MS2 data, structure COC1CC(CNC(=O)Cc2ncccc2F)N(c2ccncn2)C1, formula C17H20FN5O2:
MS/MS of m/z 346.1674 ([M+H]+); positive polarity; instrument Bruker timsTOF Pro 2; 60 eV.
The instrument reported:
82.0656 : 13% "C5H8N+" | 83.0296 : 16% | 108.0560 : 11% "C5H6N3+" | 110.0404 : 100% "C6H5FN+" | 120.0560 : 60% "C6H6N3+" | 132.0577 : 8% | 137.0584 : 10% "C8H9O2+" | 138.0354 : 15% "C7H5FNO+" | 152.0821 : 7% "C7H10N3O+" | 160.0872 : 30% "C9H10N3+" | 192.1134 : 20% "C10H14N3O+"
CCS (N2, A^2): 180.5
